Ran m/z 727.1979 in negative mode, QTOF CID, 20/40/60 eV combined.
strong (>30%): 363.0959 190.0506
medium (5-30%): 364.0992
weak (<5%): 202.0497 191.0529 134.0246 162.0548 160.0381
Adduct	[2M-H]-
Formula	C18H15F3N2O3
Fragments	363.0959 C18H14F3N2O3-, 190.0506 C10H8NO3-, 160.0381 C7H5F3N-, 134.0246 C7H4NO2-
Groups	amide, lactam, phenol, benzene ring, trifluoromethyl
Smiles	O=C(Nc1ccc(O)cc1)C1CC(=O)N(c2cccc(C(F)(F)F)c2)C1
Name	N-(4-hydroxyphenyl)-5-oxo-1-[3-(trifluoromethyl)phenyl]pyrrolidine-3-carboxamide
